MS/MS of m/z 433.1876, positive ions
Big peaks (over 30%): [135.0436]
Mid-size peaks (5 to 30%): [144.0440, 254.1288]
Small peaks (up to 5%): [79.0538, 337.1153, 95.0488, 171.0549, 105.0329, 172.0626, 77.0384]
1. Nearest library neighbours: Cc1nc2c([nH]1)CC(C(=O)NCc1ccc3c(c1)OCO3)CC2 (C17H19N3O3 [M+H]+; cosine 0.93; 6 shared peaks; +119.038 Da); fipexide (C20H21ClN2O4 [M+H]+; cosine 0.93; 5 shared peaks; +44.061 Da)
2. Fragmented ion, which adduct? [M+H]+
3. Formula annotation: C24H24N4O4
4. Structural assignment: O1COc2ccc(CNC(=O)Cn3c(-c4nnc(CC(C)C)o4)cc4ccccc43)cc21
5. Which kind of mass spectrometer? Orbitrap ID-X
6. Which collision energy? NCE 60
